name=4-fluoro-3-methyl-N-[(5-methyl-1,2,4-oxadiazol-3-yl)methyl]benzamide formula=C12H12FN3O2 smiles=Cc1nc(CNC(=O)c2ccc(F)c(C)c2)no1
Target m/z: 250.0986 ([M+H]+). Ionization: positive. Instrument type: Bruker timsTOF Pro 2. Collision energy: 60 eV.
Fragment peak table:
peak	mz	RA
1	137.040	7
2	109.045	100
3	89.039	6
4	83.030	66
